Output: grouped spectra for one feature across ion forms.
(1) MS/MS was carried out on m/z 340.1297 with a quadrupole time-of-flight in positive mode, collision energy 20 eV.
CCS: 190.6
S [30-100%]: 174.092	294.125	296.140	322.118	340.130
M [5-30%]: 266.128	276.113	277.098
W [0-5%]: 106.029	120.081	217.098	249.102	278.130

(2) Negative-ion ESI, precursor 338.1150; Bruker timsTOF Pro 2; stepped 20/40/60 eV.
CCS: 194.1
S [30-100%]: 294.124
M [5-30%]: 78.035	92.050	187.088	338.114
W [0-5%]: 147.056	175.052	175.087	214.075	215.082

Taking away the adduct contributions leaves 339.1224 from 340.1297 as [M+H]+, 339.1223 from 338.1150 as [M-H]-.
What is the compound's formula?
C18H17N3O4
Assigned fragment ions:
from the [M+H]+ precursor, 322.118 C18H16N3O3+; 296.140 C17H18N3O2+; 294.125 C17H16N3O2+; 277.098 C17H13N2O2+; 174.092 C11H12NO+
Give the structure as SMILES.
CC1CC(NC(=O)c2ccc(C(=O)O)nc2)C(=O)N1c1ccccc1
